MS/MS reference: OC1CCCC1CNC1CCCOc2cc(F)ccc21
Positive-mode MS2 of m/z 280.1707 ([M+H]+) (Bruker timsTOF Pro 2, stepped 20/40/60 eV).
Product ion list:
DOMINANT (above 30% of base peak): [165.072 [C10H10FO+] 109.045 [C7H6F+]]
INTERMEDIATE (5-30%): [125.040 [C7H6FO+] 116.107 [C6H14NO+] 137.077 [C9H10F+]]
MINOR (below 5%): [150.048 [C9H7FO+] 97.045 [C6H6F+] 98.096 [C6H12N+]]
